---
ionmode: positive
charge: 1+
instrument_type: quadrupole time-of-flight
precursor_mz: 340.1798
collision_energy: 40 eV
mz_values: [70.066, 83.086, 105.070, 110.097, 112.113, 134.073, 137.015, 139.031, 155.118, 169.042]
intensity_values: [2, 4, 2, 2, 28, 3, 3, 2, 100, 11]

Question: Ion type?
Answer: [M+H]+
Question: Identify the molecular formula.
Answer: C17H26ClN3O2
Question: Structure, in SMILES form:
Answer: c1cc(C(COC)NC(=O)NCC2(C)CCNCC2)ccc1Cl
